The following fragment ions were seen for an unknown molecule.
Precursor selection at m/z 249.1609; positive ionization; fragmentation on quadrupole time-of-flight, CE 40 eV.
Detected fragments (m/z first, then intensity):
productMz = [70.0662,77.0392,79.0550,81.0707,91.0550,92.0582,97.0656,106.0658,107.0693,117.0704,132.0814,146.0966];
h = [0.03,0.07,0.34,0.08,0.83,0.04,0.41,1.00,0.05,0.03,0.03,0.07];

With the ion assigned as [M+H]+, the free molecule has mass 249.1609 - 1.0073 = 248.1536.
Q: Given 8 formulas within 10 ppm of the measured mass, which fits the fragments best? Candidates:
C11H21FN2O3 0.0 ppm, 15%
C12H25O3P -2.0 ppm, 14%
C14H20N2O2 +4.6 ppm, 81%
C11H24N2O2S -9.0 ppm, 15%
C14H20N2O2 is favoured by the fragmentation data (+4.6 ppm; RDBE 6).
Here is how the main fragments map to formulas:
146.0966 C10H12N+, loss of C4H9NO2
106.0658 C7H8N+, loss of C7H13NO2
97.0656 C6H9O+, loss of C8H12N2O
91.0550 C7H7+, loss of C7H14N2O2; benzyl/tropylium
81.0707 C6H9+, loss of C8H12N2O2
79.0550 C6H7+, loss of C8H14N2O2
77.0392 C6H5+, loss of C8H16N2O2; phenyl
Putative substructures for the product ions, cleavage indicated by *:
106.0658 *C(N)c1ccccc1
97.0656 *C1CCOC(C)C1
91.0550 *C(*)c1ccccc1
79.0550 *c1ccccc1
Candidate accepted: CC1CC(NC(=O)C(N)c2ccccc2)CCO1, C14H20N2O2.
